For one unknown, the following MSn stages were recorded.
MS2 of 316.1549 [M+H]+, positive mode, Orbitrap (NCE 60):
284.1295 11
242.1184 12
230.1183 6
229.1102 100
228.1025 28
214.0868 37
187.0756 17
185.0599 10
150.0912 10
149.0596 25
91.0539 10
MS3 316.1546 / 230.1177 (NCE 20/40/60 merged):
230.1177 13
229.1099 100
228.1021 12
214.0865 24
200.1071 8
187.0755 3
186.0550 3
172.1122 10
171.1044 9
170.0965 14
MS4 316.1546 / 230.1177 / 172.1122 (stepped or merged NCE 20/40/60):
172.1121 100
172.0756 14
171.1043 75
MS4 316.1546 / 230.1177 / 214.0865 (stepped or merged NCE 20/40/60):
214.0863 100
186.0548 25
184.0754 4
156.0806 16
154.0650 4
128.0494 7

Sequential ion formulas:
C18H22NO4+, minus C4H6O2 gives C14H16NO2+, minus C2H2O2 gives C12H14N+
C18H22NO4+, minus C4H6O2 gives C14H16NO2+, minus CH4 gives C13H12NO2+
What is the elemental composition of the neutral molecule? C18H21NO4. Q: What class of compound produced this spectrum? Alkaloids and derivatives / Cephalotaxus alkaloids. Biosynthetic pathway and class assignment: Alkaloids; Tyrosine alkaloids. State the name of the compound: Cephalotaxine. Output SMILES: COC1=CC23CCCN2CCc2cc4c(cc2C3C1O)OCO4. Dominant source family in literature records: Taxaceae.
